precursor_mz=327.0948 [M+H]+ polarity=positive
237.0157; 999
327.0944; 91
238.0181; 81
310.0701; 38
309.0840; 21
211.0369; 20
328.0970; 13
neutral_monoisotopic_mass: 326.0871
Formulas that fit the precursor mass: C13H18N4O2S2 (+1.2 ppm), C8H19ClN8S2 (+3.9 ppm), C9H18ClF3N2O5 (+5.8 ppm), C21H11FN2O (+6.1 ppm); 82 CHNOPSFCl formulas within 10 ppm
Best-fit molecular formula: C13H18N4O2S2
Major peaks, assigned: 310.0701 C13H16N3O2S2+, 237.0157 C10H9N2OS2+
Neutral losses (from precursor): H3N (ammonia) to 310.0701
Putative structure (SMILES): NCC(O)CNC(=O)c1cc2sc(N3CCCC3)nc2s1
Record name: N-(3-amino-2-hydroxypropyl)-2-(pyrrolidin-1-yl)thieno[2,3-d][1,3]thiazole-5-carboxamide
Which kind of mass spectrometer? Bruker timsTOF Pro 2
Which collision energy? 20 eV
CCS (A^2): 183.8
